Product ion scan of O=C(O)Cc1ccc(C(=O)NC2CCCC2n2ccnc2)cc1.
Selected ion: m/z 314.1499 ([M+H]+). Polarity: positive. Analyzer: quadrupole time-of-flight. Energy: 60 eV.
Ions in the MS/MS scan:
{79.0545 / 100 | 77.0387 / 82 | 89.0387 / 63 | 163.0396 / 47 | 135.0447 / 38 | 69.0453 / 30 | 107.0497 / 24 | 91.0545 / 11}
CCS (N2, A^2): 172.6
